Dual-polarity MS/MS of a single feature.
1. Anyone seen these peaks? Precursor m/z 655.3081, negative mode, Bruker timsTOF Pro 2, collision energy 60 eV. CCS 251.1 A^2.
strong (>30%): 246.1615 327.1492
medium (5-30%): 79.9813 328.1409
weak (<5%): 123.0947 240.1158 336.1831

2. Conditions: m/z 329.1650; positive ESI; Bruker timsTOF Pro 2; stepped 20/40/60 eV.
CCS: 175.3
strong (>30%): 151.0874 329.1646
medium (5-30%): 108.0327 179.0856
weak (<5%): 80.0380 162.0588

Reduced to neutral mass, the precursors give 328.1577 from 655.3081 as [2M-H]-, 328.1577 from 329.1650 as [M+H]+.
Q: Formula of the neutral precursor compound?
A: C14H24N4O3S
Q: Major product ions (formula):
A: from the [M+H]+ precursor, 151.0874 C8H11N2O+; 108.0327 C5H4N2O+
Q: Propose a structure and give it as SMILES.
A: CC(C)Cc1cc(C(=O)N2CCCC(CS(N)(=O)=O)C2)[nH]n1
